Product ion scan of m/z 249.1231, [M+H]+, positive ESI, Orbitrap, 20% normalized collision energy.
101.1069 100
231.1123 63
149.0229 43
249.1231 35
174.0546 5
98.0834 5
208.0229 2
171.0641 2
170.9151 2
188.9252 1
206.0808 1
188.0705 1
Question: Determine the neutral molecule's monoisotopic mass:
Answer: 248.1161
Question: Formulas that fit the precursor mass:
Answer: C11H18F2N2S (-0.2 ppm), C13H16N2O3 (-1.1 ppm), C8H17ClN6O (+2.4 ppm), C7H17N6O2P (+3.1 ppm), C8H16F4N2O2 (+4.2 ppm)
Question: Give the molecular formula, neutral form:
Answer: C13H16N2O3
Question: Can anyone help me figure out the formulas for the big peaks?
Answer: 231.1123 C13H15N2O2+; 149.0229 C8H5O3+; 101.1069 C5H13N2+
Question: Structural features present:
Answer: carboxylic acid; amide; tertiary amine; benzene ring; piperazine
Question: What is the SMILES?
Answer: N1(C)CCN(C(=O)c2ccccc2C(=O)O)CC1
